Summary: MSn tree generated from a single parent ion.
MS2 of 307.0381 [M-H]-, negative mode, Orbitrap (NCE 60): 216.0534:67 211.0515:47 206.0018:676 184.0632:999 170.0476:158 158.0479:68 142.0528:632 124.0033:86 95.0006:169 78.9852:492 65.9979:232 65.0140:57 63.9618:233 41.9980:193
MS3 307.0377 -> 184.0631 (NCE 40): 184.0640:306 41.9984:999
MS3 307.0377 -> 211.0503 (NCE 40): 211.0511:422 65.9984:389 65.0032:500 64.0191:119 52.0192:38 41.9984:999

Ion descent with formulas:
C13H11N2O5S- -(C2H3O4S)-> C11H8N2O-
C13H11N2O5S- -(CH4O3S)-> C12H7N2O2-
formula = C13H12N2O5S
smiles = COC(=O)c1c(S(C)(=O)=O)[nH]c(-c2ccccc2)nc1=O
